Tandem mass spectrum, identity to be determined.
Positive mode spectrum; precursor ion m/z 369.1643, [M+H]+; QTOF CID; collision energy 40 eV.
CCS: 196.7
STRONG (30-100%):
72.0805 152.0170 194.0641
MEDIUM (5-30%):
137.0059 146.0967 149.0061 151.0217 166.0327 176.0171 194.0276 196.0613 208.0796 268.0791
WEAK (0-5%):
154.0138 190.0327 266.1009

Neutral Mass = 368.1558
Fragments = 268.0791 C16H14NOS+, 208.0796 C11H14NOS+, 194.0641 C10H12NOS+, 166.0327 C8H8NOS+, 152.0170 C7H6NOS+, 151.0217 C8H7OS+, 137.0059 C7H5OS+, 72.0805 C4H10N+
Formula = C21H24N2O2S
Groups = amide; thioether; benzene ring
Smiles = CC(C)NC(=O)CSc1ccccc1C(=O)Nc1ccc2c(c1)CCC2
Name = N-(2,3-dihydro-1H-inden-5-yl)-2-({[(propan-2-yl)carbamoyl]methyl}sulfanyl)benzamide
